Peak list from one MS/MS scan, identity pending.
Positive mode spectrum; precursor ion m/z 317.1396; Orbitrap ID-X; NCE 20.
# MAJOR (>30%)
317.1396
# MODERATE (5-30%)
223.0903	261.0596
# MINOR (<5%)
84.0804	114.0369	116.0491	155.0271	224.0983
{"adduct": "[M+H]+", "formula": "C19H16N4O", "smiles": "N#Cc1ccccc1Cn1nc(C2CC2)n(-c2ccccc2)c1=O"}
